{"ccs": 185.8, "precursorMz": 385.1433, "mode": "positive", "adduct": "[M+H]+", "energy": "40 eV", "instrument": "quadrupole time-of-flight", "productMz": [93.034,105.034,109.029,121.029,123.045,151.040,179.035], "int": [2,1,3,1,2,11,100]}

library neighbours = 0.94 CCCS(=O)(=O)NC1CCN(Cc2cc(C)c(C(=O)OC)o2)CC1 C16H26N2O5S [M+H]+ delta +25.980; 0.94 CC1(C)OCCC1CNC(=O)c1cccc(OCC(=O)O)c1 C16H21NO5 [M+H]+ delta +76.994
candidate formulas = C10H24N8O4S2 (-0.4 ppm), C17H24N2O6S (+1.3 ppm), C14H25ClF4O5 (+8.7 ppm); 128 CHNOPSFCl formulas within 10 ppm
formula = C17H24N2O6S
fragments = 179.035 C9H7O4+; 151.040 C8H7O3+
smiles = CN(CC1CCCN(C(=O)c2cccc(OCC(=O)O)c2)C1)S(C)(=O)=O
name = 2-(3-{3-[(N-methylmethanesulfonamido)methyl]piperidine-1-carbonyl}phenoxy)acetic acid
